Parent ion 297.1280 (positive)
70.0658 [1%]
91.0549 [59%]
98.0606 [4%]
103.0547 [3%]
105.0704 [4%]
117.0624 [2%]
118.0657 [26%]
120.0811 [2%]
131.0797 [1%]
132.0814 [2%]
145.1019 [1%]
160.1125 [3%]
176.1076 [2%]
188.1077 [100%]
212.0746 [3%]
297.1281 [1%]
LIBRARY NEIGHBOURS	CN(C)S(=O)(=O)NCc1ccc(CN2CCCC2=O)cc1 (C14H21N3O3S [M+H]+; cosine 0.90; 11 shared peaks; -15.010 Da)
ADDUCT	[M+H]+
NEUTRAL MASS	296.1195
CANDIDATE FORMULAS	C14H20N2O3S (+4.3 ppm), C15H13FN6 (+7.3 ppm), C11H16N6O4 (-8.7 ppm), C16H21ClO3 (+9.5 ppm); 33 CHNOPSFCl formulas within 10 ppm
FORMULA	C14H20N2O3S
PRECURSOR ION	C14H21N2O3S+
FRAGMENTS	188.1077 C12H14NO+, 118.0657 C8H8N+, 91.0549 C7H7+
DIAGNOSTIC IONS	91.0549 = benzyl/tropylium
SMILES	CCS(=O)(=O)NCc1ccc(CN2CCCC2=O)cc1
NAME	N-({4-[(2-oxopyrrolidin-1-yl)methyl]phenyl}methyl)ethane-1-sulfonamide
INSTRUMENT	Bruker timsTOF Pro 2
COLLISION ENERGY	20/40/60 eV combined
